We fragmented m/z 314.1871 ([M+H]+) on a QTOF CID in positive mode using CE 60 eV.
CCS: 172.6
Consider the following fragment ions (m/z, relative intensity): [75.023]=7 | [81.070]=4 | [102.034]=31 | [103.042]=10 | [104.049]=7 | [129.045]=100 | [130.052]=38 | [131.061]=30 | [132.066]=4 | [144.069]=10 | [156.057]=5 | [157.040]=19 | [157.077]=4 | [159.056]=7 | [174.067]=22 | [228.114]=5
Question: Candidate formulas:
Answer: C11H23N9S (+0.4 ppm), C13H26F3N3S (-0.4 ppm), C18H23N3O2 (+2.5 ppm), C14H29ClFNO3 (-6.9 ppm), C13H21F2N7 (-9.0 ppm); 25 CHNOPSFCl formulas within 10 ppm
Question: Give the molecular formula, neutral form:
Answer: C18H23N3O2
Question: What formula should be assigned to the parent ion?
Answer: C18H24N3O2+
Question: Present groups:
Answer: amide, methoxy, pyridine
Question: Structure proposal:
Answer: COC1CCC(CCNC(=O)c2ccnc3ccncc23)CC1
